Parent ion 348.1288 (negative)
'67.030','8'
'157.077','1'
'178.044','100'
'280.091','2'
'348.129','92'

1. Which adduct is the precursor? [M-H]-
2. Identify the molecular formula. C19H19N5S
3. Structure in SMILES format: Cc1nc(NCc2ccccc2Cn2ccnc2)c2c(C)csc2n1
4. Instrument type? Orbitrap ID-X
5. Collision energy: NCE 20%
